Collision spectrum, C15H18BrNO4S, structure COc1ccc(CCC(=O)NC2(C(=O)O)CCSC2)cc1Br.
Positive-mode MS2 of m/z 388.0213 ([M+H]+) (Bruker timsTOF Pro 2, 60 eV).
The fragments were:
#m/z | intensità | assegnazione
77.039 | 13 | C6H5+
85.011 | 23 | C4H5S+
87.027 | 12 | C4H7S+
102.038 | 24 | C4H8NS+
105.034 | 9 | C7H5O+
119.048 | 3 | C8H7O+
131.017 | 12 | C5H7O2S+
134.071 | 5 | C9H10O+
148.043 | 2 | C5H10NO2S+
198.976 | 100 | C8H8BrO+
212.991 | 5 | C9H10BrO+
